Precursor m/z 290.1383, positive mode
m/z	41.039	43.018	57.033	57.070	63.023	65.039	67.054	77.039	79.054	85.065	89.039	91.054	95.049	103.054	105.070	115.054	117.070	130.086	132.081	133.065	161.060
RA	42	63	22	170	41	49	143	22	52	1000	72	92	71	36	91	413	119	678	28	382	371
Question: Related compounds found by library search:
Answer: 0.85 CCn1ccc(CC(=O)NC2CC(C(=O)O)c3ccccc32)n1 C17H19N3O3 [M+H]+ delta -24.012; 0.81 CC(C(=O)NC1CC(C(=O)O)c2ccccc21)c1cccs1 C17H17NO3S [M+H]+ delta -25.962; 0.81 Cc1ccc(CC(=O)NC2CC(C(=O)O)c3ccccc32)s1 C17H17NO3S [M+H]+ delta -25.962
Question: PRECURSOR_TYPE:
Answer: [M+H]+
Question: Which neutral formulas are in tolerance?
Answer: C14H21F2NOS (-0.6 ppm), C16H19NO4 (-1.3 ppm), C9H19N7O2S (-3.7 ppm); 13 CHNOPSFCl formulas within 5 ppm
Question: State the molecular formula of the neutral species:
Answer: C16H19NO4
Question: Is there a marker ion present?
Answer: 91.054 = benzyl/tropylium; 57.070 = butyl cation
Question: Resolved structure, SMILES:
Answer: O=C(NC1(C(=O)O)CCc2ccccc21)C1CCCCO1
Question: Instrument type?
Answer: Orbitrap ID-X, MSn scans merged into one pseudo-MS2
Question: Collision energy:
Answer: NCE 15/20/40/60 merged
